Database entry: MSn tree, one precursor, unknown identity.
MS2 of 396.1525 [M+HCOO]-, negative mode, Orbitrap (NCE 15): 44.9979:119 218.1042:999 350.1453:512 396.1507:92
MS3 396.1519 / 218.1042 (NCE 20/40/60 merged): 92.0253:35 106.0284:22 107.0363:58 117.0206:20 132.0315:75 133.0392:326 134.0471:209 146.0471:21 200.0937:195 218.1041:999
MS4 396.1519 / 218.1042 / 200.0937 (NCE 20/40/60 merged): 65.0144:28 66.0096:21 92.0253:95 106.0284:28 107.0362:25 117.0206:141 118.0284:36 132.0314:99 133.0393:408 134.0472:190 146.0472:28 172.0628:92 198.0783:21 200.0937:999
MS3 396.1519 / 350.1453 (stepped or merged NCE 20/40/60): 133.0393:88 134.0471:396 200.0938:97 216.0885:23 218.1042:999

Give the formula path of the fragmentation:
C16H22N5O7-, minus C6H10O6 gives C10H12N5O-, minus H2O gives C10H10N5-
C16H22N5O7-, minus CH2O2 gives C15H20N5O5-
formula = C15H21N5O5
class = Nucleosides, nucleotides, and analogues > Purine nucleosides
smiles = OCC1OC(n2cnc3c(NC4CCCC4O)ncnc32)C(O)C1O
name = N-2-Hydroxycyclopentyladenosine
